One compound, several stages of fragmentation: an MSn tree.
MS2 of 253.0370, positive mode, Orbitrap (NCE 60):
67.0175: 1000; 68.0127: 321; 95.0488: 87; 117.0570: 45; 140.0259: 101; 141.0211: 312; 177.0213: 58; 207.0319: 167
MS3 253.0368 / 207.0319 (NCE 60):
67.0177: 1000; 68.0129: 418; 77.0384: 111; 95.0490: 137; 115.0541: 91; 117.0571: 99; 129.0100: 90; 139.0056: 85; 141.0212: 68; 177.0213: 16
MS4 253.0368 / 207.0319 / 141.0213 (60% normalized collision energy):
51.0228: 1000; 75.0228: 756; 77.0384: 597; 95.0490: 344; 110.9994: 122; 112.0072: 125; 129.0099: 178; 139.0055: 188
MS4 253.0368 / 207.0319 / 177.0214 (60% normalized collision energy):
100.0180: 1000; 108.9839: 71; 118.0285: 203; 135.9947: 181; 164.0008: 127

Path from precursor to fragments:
C11H10ClN2O3+, minus CH2O2 gives C10H8ClN2O+, minus CH2O gives C9H6ClN2+
Which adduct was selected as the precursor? [M+H]+. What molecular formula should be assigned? C11H9ClN2O3. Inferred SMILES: O=C(O)CC1=NN(c2cccc(Cl)c2)C(=O)C1.
